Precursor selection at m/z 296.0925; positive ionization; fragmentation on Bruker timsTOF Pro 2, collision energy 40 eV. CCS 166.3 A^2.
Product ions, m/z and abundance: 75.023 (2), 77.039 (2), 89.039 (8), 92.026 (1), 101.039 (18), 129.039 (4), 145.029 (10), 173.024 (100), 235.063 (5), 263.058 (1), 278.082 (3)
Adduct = [M+H]+
Formula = C17H13NO4
Smiles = c1ccc2oc(=O)c(C(=O)Nc3cccc(OC)c3)cc2c1
